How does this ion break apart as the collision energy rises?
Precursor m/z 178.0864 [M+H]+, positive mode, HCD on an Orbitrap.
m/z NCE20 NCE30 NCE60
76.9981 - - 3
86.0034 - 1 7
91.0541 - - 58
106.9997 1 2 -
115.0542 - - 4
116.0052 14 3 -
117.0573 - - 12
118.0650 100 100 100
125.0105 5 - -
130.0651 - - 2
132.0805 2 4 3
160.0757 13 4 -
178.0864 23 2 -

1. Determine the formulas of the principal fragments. 160.0757 C10H10NO+; 118.0650 C8H8N+; 117.0573 C8H7N+; 91.0541 C7H7+
2. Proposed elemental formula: C10H11NO2
3. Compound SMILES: O=C(O)CC1CNc2ccccc21
